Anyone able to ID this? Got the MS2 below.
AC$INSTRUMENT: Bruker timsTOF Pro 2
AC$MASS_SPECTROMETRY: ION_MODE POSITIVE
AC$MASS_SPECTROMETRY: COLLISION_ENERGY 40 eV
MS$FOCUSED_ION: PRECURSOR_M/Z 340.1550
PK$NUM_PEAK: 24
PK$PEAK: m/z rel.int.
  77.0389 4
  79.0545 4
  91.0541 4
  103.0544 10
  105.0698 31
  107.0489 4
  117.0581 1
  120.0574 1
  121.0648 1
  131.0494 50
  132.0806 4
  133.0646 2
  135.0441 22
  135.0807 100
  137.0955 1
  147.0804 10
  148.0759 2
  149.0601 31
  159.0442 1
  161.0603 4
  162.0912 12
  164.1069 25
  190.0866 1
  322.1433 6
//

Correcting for [M+H]+, the parent compound comes out at 340.1550 - 1.0073 = 339.1477 Da.
10 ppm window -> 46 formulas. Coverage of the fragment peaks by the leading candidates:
C13H21N7O2S -0.1 ppm, 100%
C20H21NO4 +2.0 ppm, 100%
C15H22ClN5O2 +4.5 ppm, 100%
C14H22N5O3P +5.0 ppm, 100%
C13H18FN7O3 +6.5 ppm, 100%
Result: C20H21NO4 (+2.0 ppm, RDBE 11). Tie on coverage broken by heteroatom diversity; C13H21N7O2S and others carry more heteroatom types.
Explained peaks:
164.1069 C10H14NO+, loss of C10H8O3
149.0601 C9H9O2+, loss of C11H13NO2
135.0807 C9H11O+, loss of C11H11NO3
131.0494 C9H7O+, loss of C11H15NO3
105.0698 C8H9+, loss of C12H13NO4
Fragment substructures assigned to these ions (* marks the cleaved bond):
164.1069 *N1CCc2ccc(OC)cc2C1
149.0601 *CCc1ccc(C(=O)O)cc1
105.0698 *CCc1ccc(*)cc1
Best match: COc1ccc2c(c1)CN(C(=O)CCc1ccc(C(=O)O)cc1)CC2 [C20H21NO4]
Other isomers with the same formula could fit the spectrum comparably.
